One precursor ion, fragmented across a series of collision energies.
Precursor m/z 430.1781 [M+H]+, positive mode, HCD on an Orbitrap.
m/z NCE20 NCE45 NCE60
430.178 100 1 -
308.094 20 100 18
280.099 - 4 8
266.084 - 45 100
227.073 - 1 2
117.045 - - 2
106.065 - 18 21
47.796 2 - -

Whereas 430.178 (C23H21FN7O+) is the most intense fragment under gentle conditions, 266.084 (C14H9FN5+) prevails under harsh ones.
{"fragments": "308.094 C16H11FN5O+, 266.084 C14H9FN5+, 106.065 C7H8N+", "formula": "C23H20FN7O", "smiles": "c1cncc(CCNC(=O)CCc2nnc3c4cc(-c5ccc(F)cc5)nn4ccn23)c1", "name": "3-[9-(4-FLUOROPHENYL)PYRAZOLO[1,5-A][1,2,4]TRIAZOLO[3,4-C]PYRAZIN-3-YL]-N-[2-(3-PYRIDINYL)ETHYL]PROPANAMIDE"}
